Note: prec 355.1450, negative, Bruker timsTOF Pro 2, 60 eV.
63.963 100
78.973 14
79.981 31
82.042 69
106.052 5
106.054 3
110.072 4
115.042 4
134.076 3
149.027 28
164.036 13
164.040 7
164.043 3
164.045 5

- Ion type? [M-H]-
- Suggest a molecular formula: C15H24N4O4S
- Major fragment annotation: 82.042 C3H4N3-, 79.981 H2NO2S-, 63.963 O2S-
- Degree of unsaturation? 6
- Best-matching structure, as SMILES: CCn1nccc1N1CCCC(NS(=O)(=O)CC2CCOC2)C1=O
- Putative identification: N-[1-(1-ethyl-1H-pyrazol-5-yl)-2-oxopiperidin-3-yl]-1-(oxolan-3-yl)methanesulfonamide
